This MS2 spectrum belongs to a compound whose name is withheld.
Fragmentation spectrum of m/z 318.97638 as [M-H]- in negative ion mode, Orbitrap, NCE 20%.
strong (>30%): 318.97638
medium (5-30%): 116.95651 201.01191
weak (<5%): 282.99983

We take [M-H]-, so the intact neutral weighs 318.97638 + 1.0073 = 319.9837 Da.
47 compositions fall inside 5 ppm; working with C14H9ClN2OS2 (-2.6 ppm; RDBE 11).
MS2 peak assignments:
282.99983 C14H7N2OS2-, loss of hydrogen chloride (ClH)
116.95651 C4H2ClS-, loss of C10H6N2OS
Fragment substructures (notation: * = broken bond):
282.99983 *c1ccc(C(=O)Nc2nc(-c3ccccc3)cs2)s1
116.95651 *c1ccc(Cl)s1
Candidate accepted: O=C(Nc1nc(-c2ccccc2)cs1)c1ccc(Cl)s1, C14H9ClN2OS2.
